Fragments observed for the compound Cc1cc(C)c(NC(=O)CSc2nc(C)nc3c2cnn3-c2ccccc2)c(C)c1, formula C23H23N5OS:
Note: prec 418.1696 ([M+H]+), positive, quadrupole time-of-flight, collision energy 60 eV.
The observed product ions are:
<peak_list>
<Peak mz="128.050" intensity="9"/>
<Peak mz="129.048" intensity="3"/>
<Peak mz="141.045" intensity="7"/>
<Peak mz="143.061" intensity="7"/>
<Peak mz="144.068" intensity="3"/>
<Peak mz="155.061" intensity="10"/>
<Peak mz="181.067" intensity="5"/>
<Peak mz="182.072" intensity="46"/>
<Peak mz="187.033" intensity="4"/>
<Peak mz="196.087" intensity="3"/>
<Peak mz="209.083" intensity="100"/>
<Peak mz="222.089" intensity="3"/>
<Peak mz="226.044" intensity="5"/>
<Peak mz="228.059" intensity="4"/>
<Peak mz="255.071" intensity="41"/>
<Peak mz="257.068" intensity="3"/>
</peak_list>
CCS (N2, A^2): 209.1
